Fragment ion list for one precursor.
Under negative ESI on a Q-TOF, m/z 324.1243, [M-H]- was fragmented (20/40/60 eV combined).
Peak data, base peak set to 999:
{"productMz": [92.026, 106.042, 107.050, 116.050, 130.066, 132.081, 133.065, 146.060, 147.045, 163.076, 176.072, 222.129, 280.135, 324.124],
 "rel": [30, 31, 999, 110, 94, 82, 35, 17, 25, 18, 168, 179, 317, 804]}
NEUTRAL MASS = 325.1314
NEUTRAL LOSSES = CO2 (carbon dioxide) to 280.135
FORMULA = C19H19NO4
RDBE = 11
SMILES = Cc1cccc(OCC(=O)N2CC(CC(=O)O)c3ccccc32)c1
